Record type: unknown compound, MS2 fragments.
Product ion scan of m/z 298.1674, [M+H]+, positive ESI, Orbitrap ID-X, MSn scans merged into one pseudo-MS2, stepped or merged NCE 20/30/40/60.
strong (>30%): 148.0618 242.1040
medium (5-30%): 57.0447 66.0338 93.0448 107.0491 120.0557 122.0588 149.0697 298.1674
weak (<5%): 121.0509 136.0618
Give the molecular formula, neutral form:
C16H19N5O
Which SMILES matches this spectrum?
CC(C)(C)n1nc(Cc2ccccc2O)c2c(N)ncnc21
Compound:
2OH-BNPP1
